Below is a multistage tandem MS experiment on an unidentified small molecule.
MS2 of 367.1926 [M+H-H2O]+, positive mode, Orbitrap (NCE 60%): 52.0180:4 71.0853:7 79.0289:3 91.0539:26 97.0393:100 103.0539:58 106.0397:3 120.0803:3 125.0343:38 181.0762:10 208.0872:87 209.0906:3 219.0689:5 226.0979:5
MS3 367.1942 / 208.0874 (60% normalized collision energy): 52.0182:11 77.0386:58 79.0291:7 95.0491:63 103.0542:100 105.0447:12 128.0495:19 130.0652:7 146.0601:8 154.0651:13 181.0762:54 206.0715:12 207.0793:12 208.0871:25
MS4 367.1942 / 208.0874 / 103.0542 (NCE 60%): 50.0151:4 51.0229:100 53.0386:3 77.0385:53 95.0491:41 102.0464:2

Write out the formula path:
C19H24BN4O3+, minus C6H14BNO3 gives C13H10N3+, minus C5H3N3 gives C8H7+
- Elemental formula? C19H25BN4O4
- Structural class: Organic acids and derivatives > Carboxylic acids and derivatives > Amino acids, peptides, and analogues
- Enter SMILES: CC(C)CC(NC(=O)C(Cc1ccccc1)NC(=O)c1cnccn1)B(O)O
- Which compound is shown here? Bortezomib
